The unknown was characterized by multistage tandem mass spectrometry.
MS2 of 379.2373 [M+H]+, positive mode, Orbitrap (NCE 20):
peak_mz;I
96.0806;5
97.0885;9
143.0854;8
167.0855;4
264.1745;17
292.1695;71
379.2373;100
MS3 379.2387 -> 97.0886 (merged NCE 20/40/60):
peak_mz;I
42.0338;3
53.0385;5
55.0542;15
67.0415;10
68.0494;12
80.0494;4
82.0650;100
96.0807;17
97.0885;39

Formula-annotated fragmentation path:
C24H31N2O2+ -(C18H20NO2)-> C6H11N+
formula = C24H30N2O2
smiles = CCN1CC(CCN2CCOCC2)C(c2ccccc2)(c2ccccc2)C1=O
name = doxapram
